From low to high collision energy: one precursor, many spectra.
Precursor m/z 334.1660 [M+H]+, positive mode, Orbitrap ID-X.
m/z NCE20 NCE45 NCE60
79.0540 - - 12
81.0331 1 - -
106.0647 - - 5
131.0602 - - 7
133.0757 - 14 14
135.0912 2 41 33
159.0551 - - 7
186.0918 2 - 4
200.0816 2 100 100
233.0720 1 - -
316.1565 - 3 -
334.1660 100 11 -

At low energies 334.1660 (C19H20N5O+) dominates the spectrum; 200.0816 (C11H10N3O+) does so at high energies.
Q: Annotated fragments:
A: 200.0816 C11H10N3O+; 135.0912 C8H11N2+; 133.0757 C8H9N2+; 79.0540 C6H7+
Q: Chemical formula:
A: C19H19N5O
Q: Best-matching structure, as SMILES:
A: Cc1cc(NC(=O)c2ncnc3c2CCCC3)n(-c2ccccc2)n1
